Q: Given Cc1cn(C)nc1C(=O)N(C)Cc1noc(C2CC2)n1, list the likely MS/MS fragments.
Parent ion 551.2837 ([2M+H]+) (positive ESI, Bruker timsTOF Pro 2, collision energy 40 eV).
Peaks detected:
123.056 100% (C6H7N2O+)
166.098 30% (C8H12N3O+)
208.121 15% (C9H14N5O+)
276.146 57% (C13H18N5O2+)
